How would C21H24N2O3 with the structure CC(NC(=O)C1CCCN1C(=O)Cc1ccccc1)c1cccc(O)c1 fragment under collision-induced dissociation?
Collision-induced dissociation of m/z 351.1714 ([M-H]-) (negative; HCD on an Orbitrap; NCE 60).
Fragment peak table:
DOMINANT (above 30% of base peak): [119.050 [C8H7O-]]
INTERMEDIATE (5-30%): [113.072 [C5H9N2O-]	136.076 [C8H10NO-]	233.129 [C13H17N2O2-]]
MINOR (below 5%): [93.034 [C6H5O-]]
